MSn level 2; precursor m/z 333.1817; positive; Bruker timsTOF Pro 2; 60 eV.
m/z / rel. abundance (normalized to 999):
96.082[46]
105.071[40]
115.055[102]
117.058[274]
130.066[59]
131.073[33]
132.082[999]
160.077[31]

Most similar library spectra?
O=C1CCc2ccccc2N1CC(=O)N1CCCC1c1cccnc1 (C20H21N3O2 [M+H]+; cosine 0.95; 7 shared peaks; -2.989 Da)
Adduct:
[M+H]+
Monoisotopic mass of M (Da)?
332.1736
Candidate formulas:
C18H24N2O4 (+2.5 ppm), C12H25N6O3P (+5.6 ppm), C8H23ClF2N10 (-5.9 ppm); 36 CHNOPSFCl formulas within 10 ppm
Which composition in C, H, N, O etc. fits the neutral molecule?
C18H24N2O4
Main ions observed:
132.082 C9H10N+, 130.066 C9H8N+, 117.058 C8H7N+, 115.055 C9H7+, 96.082 C6H10N+
Candidate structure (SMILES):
COCC1(O)CCN(C(=O)CN2C(=O)CCc3ccccc32)CC1
Common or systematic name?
1-{2-[4-hydroxy-4-(methoxymethyl)piperidin-1-yl]-2-oxoethyl}-1,2,3,4-tetrahydroquinolin-2-one
